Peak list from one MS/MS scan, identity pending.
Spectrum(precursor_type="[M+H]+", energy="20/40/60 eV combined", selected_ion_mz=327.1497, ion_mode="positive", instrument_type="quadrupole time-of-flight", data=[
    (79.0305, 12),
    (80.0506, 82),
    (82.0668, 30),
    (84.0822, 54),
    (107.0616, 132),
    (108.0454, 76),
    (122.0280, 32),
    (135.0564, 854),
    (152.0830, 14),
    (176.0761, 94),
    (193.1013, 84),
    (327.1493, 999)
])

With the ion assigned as [M+H]+, the free molecule has mass 327.1497 - 1.0073 = 326.1424.
Elemental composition C14H22N4O3S (+3.6 ppm, RDBE 6), picked from 42 formulas within 10 ppm.
Assign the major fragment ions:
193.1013 C7H17N2O2S+, loss of C7H6N2O
135.0564 C7H7N2O+, loss of C7H16N2O2S
108.0454 C6H6NO+, loss of C8H17N3O2S
107.0616 C6H7N2+, loss of C8H16N2O3S
80.0506 C5H6N+, loss of C9H17N3O3S
Structural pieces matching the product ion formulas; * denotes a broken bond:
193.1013 *NC1CCN(S(=O)(=O)CC)CC1
135.0564 *C(=O)c1cncnc1CC
107.0616 *c1cncnc1CC
80.0506 *C1CCN(*)CC1
Annotation: CCc1ncncc1C(=O)NC1CCN(S(=O)(=O)CC)CC1, C14H22N4O3S
